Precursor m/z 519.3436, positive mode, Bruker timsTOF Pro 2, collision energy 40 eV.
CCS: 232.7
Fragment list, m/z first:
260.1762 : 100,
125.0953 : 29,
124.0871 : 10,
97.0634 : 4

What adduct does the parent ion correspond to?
[2M+H]+
What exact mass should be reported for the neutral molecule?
259.1685
From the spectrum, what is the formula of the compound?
C15H21N3O
Annotated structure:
CCc1ccc(C)cc1OCc1nnc(C)n1CC
Compound:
4-ethyl-3-[(2-ethyl-5-methylphenoxy)methyl]-5-methyl-4H-1,2,4-triazole
